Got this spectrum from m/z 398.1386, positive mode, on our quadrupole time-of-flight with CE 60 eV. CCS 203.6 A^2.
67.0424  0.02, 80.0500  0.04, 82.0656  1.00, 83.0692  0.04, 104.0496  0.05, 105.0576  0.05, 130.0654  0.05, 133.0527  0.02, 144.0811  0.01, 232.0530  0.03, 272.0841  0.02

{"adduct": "[M+H]+", "candidate_formulas": "C16H29FNO3PS2 (+0.7 ppm), C20H20ClN5O2 (+1.9 ppm), C15H17F6N5O (-6.1 ppm), C16H22F3NO7 (-8.8 ppm), C20H19N3O6 (+9.9 ppm); 136 CHNOPSFCl formulas within 10 ppm", "formula": "C20H20ClN5O2", "precursor_ion": "C20H21ClN5O2+", "fragments": "105.0576 C7H7N+, 104.0496 C7H6N+, 82.0656 C5H8N+, 80.0500 C5H6N+", "smiles": "O=C(CN1CCC(n2cncn2)C1)Nc1ccc(Oc2ccccc2Cl)cc1"}
